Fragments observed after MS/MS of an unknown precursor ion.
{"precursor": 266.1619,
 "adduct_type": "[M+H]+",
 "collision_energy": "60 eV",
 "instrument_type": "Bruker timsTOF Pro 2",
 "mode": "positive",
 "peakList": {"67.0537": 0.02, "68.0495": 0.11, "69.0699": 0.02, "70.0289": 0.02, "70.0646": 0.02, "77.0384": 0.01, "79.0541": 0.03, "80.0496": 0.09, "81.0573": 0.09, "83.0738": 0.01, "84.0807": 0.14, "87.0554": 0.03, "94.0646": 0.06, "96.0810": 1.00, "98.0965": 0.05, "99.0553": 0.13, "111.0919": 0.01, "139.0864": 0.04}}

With [M+H]+ as the ion type, we get M = 266.1619 - 1.0073 = 265.1546.
We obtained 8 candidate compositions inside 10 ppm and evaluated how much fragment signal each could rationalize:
C9H20FN5O3 -1.5 ppm, 88%
C12H19N5O2 +2.8 ppm, 100%
C10H24N3O3P -3.4 ppm, 88%
C7H20ClN9 +6.0 ppm, 88%
Taking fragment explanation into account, C12H19N5O2 ranks highest (+2.8 ppm; RDBE 6).
Given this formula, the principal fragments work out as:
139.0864 C7H11N2O+, loss of C5H9N3O
99.0553 C4H7N2O+, loss of C8H13N3O
98.0965 C6H12N+, loss of C6H8N4O2
96.0810 C6H10N+, loss of C6H10N4O2
94.0646 C6H8N+, loss of C6H12N4O2
84.0807 C5H10N+, loss of C7H10N4O2; tetrahydropyridinium (piperidine type)
81.0573 C5H7N+, loss of C7H13N4O2
80.0496 C5H6N+, loss of C7H14N4O2
68.0495 C4H6N+, loss of C8H14N4O2
These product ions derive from Cc1noc(CN2CCCC(N3CCNC3=O)C2)n1, molecular formula C12H19N5O2.
